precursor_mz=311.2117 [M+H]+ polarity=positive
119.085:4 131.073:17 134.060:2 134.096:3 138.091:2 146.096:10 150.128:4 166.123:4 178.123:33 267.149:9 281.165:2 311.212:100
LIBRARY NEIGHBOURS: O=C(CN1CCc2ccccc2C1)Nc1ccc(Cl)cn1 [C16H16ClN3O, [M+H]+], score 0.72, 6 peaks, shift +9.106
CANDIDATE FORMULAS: C20H26N2O (-0.3 ppm), C10H24F2N8O (+1.0 ppm), C12H28ClFN6 (-1.2 ppm), C15H26F4N2 (+3.9 ppm), C13H23FN8 (+4.7 ppm); 7 CHNOPSFCl formulas within 5 ppm
FORMULA: C20H26N2O
SMILES: CCN(CC)c1ccc(C=Nc2c(C)cc(C)cc2C)c(O)c1
INSTRUMENT: Orbitrap ID-X
COLLISION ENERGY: stepped or merged NCE 20/60
